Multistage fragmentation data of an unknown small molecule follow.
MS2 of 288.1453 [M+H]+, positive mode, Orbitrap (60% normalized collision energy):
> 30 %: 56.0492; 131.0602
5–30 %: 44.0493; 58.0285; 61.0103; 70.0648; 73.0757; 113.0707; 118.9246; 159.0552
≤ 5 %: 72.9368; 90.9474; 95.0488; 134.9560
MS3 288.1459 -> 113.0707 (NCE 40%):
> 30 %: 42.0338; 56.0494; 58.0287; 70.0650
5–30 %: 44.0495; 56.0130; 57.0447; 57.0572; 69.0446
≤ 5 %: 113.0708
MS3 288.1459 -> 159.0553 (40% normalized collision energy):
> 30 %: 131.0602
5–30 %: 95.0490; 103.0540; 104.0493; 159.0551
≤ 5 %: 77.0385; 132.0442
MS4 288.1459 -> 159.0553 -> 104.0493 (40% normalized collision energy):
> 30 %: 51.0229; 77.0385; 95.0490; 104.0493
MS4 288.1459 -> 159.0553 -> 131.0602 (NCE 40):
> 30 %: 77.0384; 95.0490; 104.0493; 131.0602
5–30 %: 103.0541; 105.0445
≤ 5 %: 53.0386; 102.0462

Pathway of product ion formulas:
C14H18N5O2+ -(C9H9N3O)-> C5H9N2O+
C14H18N5O2+ -(C5H11N3O)-> C9H7N2O+ -(C2HNO)-> C7H6N+
C14H18N5O2+ -(C5H11N3O)-> C9H7N2O+ -(CO)-> C8H7N2+
Question: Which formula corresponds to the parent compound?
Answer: C14H17N5O2
Question: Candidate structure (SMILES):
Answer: CNC(=O)NC1CN(C(=O)Cc2ccc3cn[nH]c3c2)C1
